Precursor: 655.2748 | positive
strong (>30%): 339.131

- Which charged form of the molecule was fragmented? [2M+Na]+
- Neutral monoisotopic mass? 316.1423
- Molecular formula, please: C17H20N2O4
- Which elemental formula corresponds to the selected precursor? C34H40N4NaO8+
- Which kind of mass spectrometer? Bruker timsTOF Pro 2
- Which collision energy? 20/40/60 eV combined
- CCS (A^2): 243.8
